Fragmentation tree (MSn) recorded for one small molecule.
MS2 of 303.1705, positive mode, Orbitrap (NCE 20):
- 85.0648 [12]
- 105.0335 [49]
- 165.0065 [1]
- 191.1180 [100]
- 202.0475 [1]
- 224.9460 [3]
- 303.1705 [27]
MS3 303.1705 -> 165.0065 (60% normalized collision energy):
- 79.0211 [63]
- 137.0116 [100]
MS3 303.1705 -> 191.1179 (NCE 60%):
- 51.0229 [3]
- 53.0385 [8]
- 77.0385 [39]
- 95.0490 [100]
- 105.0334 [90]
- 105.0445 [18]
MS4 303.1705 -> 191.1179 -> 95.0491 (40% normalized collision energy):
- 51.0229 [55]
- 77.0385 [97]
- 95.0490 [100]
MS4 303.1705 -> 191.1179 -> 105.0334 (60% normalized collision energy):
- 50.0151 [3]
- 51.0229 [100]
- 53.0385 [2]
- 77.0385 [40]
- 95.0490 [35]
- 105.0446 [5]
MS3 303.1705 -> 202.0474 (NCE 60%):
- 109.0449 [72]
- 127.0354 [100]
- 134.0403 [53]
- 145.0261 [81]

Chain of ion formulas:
C17H23N2O3+ -(C6H8O2)-> C11H15N2O+ -(C5H8N2)-> C6H7O+
C17H23N2O3+ -(C6H8O2)-> C11H15N2O+ -(C4H10N2)-> C7H5O+
1. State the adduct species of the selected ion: [M+H]+
2. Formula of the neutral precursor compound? C17H22N2O3
3. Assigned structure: O=C(c1ccccc1)N1CCN(C(=O)C2CCOCC2)CC1
